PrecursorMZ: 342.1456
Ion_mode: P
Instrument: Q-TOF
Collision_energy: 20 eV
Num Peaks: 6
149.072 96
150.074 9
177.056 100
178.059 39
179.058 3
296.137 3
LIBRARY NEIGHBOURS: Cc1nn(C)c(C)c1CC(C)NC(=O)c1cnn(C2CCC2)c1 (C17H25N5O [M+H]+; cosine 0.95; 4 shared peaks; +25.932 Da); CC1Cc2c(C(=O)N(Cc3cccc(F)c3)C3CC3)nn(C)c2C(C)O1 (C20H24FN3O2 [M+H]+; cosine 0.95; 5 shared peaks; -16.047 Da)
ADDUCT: [M+H]+
FORMULA: C18H19N3O4
FRAGMENTS: 296.137 C17H18N3O2+, 179.058 C9H9NO3+, 177.056 C10H9O3+, 149.072 C8H9N2O+
NEUTRAL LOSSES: CH2O2 (formic acid (or H2O + CO)) to 296.137
SMILES: O=C(NC(C(=O)O)c1ccc2c(c1)CCO2)c1cnn2c1CCCC2
